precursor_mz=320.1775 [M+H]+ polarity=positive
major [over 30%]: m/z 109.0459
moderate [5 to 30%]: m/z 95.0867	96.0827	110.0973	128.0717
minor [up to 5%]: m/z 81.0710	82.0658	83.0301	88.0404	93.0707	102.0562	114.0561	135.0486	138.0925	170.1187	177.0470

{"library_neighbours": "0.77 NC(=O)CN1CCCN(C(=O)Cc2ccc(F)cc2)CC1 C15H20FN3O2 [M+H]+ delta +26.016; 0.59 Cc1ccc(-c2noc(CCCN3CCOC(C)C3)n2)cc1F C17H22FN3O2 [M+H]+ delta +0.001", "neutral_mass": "319.1696", "candidate_formulas": "C18H26NO2P (+0.3 ppm), C17H22FN3O2 (+1.9 ppm), C12H23ClFN7 (+4.6 ppm); 21 CHNOPSFCl formulas within 10 ppm", "formula": "C17H22FN3O2", "fragments": "110.0973 C7H12N+; 109.0459 C7H6F+; 96.0827 C6H10N+; 95.0867 C7H11+", "groups": "methoxy, benzene ring, piperidine, aryl fluoride", "smiles": "COCC1(C)CCN(c2nc(Cc3ccc(F)cc3)no2)CC1", "instrument": "Bruker timsTOF Pro 2", "collision_energy": "40 eV", "ccs": "177.9"}
